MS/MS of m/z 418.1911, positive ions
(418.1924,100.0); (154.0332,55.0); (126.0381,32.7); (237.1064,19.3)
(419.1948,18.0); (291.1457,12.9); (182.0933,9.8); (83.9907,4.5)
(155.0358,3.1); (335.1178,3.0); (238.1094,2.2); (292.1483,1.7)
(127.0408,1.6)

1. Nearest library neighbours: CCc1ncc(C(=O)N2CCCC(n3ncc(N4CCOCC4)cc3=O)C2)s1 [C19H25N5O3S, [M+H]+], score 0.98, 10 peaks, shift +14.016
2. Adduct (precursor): [M+H]+
3. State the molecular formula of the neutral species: C20H27N5O3S
4. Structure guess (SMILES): CC(C)c1ncc(C(=O)N2CCCC(n3ncc(N4CCOCC4)cc3=O)C2)s1
5. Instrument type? Bruker timsTOF Pro 2
6. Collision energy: stepped 20/40/60 eV
7. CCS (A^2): 207.0
